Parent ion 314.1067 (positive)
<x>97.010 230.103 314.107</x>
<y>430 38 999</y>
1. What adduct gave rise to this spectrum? [M+H]+
2. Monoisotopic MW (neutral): 313.0997
3. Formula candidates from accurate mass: C15H15N5OS (-1.0 ppm), C16H21Cl2NO (-1.9 ppm), C10H15F4N5S (+3.2 ppm); 22 CHNOPSFCl formulas within 5 ppm
4. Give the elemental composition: C15H15N5OS
5. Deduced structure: Cc1cc(C)n(-c2ccc(C(=O)NCc3cccs3)nn2)n1
6. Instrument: Orbitrap ID-X
7. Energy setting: NCE 20%
